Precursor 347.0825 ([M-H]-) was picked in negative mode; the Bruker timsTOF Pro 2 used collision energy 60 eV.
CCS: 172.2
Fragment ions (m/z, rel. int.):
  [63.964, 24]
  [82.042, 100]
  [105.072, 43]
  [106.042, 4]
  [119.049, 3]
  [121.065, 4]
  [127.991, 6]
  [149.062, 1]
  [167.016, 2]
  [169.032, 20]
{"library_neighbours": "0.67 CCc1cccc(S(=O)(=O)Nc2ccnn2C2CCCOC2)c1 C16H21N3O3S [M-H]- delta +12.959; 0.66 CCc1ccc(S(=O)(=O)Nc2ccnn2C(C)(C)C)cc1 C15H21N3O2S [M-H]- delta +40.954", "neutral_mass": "348.0892", "formula": "C15H16N4O4S", "groups": "carboxylic acid; nitrile; sulfonamide; benzene ring; pyrazole", "smiles": "c1c(S(=O)(=O)Nc2ccn(CCC#N)n2)ccc(CC)c1C(=O)O"}
